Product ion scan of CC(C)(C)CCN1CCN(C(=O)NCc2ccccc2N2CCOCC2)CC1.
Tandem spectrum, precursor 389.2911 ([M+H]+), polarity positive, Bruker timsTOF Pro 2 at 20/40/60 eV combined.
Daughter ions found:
Ion m/z        rel. int. %
=============================
176.108        100
219.114        91
389.293        40
171.187        27
146.097        17
148.113        17
118.066        10
197.166        9
120.082        5
164.108        4
131.074        4
132.081        3
133.089        3
117.058        3
Collision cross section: 208.1
